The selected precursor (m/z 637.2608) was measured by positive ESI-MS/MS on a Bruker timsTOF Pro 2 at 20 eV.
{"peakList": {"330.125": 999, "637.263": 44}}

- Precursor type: [2M+Na]+
- Anyone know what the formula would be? C15H21N3O2S
